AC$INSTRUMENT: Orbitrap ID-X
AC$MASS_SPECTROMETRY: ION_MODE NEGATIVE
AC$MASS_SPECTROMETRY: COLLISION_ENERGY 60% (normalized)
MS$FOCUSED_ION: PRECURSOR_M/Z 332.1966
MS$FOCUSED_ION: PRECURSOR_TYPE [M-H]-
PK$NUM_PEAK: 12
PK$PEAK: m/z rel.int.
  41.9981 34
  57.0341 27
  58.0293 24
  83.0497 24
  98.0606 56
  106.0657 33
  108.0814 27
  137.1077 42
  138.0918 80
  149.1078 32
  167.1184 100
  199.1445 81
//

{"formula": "C18H27N3O3", "groups": "amide, methoxy, urea, benzene ring, piperidine", "smiles": "c1cc(C)cc(NC(=O)N2CCCC(C(=O)NC(C)COC)C2)c1"}
